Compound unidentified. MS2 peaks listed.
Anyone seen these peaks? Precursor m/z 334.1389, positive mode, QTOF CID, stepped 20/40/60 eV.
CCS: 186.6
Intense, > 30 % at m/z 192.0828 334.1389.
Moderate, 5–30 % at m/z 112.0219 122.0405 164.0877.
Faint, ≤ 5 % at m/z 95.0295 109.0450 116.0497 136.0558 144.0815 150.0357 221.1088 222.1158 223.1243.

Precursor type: [M+H]+. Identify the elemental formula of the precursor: C17H21FN3OS+. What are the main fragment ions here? 223.1243 C12H16FN2O+, 192.0828 C11H11FNO+, 164.0877 C10H11FN+, 122.0405 C7H5FN+, 112.0219 C5H6NS+. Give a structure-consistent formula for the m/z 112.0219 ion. C5H6NS+. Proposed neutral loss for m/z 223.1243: C5H5NS. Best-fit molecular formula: C17H20FN3OS. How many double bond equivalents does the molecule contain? 9. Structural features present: amide; aniline nitrogen; benzene ring; pyrrolidine; thiazole; aryl fluoride. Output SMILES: Cc1ncc(CN(C)C(=O)c2ccc(N3CCCC3)c(F)c2)s1. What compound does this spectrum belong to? 3-fluoro-N-methyl-N-[(2-methyl-1,3-thiazol-5-yl)methyl]-4-(pyrrolidin-1-yl)benzamide.
